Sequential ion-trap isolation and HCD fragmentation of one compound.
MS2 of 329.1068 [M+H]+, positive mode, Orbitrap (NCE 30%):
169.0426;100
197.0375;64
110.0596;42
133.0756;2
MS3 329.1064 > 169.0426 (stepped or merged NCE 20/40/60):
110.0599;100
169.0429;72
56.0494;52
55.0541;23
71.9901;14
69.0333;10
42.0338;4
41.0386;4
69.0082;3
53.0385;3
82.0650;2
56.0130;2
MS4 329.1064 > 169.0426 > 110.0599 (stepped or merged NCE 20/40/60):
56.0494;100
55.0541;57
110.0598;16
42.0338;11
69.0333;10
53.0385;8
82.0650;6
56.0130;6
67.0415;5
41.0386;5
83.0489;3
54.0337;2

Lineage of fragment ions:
C16H17N4O2S+ -(C9H8N2O)-> C7H9N2OS+ -(CHNS)-> C6H8NO+
{"formula": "C16H16N4O2S", "smiles": "n1oc(CSc2nc(=O)c(C)c(C)[nH]2)nc1-c1ccc(C)cc1"}
